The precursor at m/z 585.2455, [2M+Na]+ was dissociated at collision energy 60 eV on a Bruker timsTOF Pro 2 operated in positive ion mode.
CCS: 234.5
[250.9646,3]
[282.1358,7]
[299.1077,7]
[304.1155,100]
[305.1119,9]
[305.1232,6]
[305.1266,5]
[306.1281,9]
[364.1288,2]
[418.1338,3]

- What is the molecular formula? C15H15N5O
- Main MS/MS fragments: 304.1155 C15H15N5NaO+
